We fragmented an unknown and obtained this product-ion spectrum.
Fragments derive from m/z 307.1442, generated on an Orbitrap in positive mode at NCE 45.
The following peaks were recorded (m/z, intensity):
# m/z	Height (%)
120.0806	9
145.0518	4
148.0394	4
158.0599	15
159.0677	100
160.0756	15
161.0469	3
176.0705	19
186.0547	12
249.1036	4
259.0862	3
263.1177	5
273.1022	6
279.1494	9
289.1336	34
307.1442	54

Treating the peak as [M+H]+ leaves a neutral of 307.1442 - 1.0073 = 306.1369 Da.
Mass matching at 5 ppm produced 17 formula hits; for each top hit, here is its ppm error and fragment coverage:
C19H18N2O2 +0.3 ppm, 95%
C9H16F2N8O2 +1.6 ppm, 95%
C16H19FN2O3 -3.4 ppm, 94%
Parsimony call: C19H18N2O2 (+0.3 ppm, RDBE 12) beats C9H16F2N8O2, which covers the fragments equally but needs more heteroatom kinds.
Product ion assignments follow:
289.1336 C19H17N2O+, loss of water (H2O)
279.1494 C18H19N2O+, loss of carbon monoxide (CO)
186.0547 C11H8NO2+, loss of C8H11N
160.0756 C10H10NO+, loss of C9H9NO
159.0677 C10H9NO+, loss of C9H10NO
158.0599 C10H8NO+, loss of C9H11NO
120.0806 C8H10N+, loss of C11H9NO2
These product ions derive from CCc1ccccc1NC(=O)c1ccnc2ccc(OC)cc12, molecular formula C19H18N2O2.
